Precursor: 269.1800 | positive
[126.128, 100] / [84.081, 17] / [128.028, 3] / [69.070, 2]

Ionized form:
[M+H]+
Neutral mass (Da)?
268.1722
Formula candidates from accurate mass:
C13H24N4S (+2.1 ppm), C12H26ClFN2O (+3.6 ppm), C11H26FN2O2P (+4.2 ppm), C10H22F2N4O2 (+6.1 ppm), C15H22F2N2 (-8.9 ppm); 8 CHNOPSFCl formulas within 10 ppm
Identify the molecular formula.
C13H24N4S
Label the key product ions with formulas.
126.128 C8H16N+; 84.081 C5H10N+
Structure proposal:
C1CN(CCSc2nncn2C(C)C)CCC1C
Which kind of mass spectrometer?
Bruker timsTOF Pro 2
CE:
40 eV
CCS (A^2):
160.8
